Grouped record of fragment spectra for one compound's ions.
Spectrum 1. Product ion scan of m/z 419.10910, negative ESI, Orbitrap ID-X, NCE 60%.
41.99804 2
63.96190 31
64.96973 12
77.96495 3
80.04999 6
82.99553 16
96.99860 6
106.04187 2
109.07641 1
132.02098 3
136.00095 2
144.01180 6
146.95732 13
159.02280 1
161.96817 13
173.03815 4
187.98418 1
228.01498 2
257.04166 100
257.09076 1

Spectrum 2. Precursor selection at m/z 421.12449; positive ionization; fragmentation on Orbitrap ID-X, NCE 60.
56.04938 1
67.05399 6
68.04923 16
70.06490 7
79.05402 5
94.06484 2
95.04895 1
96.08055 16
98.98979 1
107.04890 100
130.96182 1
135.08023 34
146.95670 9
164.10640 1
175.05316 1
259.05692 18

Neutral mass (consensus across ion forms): 420.1164 from 419.10910 as [M-H]-; 420.1172 from 421.12449 as [M+H]+
FORMULA: C20H24N2O4S2
FRAGMENTS: from the [M-H]- precursor, 257.04166 C10H13N2O2S2-; 161.96817 C4H4NO2S2-; 146.95732 C4H3O2S2-; 82.99553 C4H3S-; 63.96190 O2S-
SMILES: CCOc1ccc(CC(=O)N2CC3CC2CC3NS(=O)(=O)c2cccs2)cc1
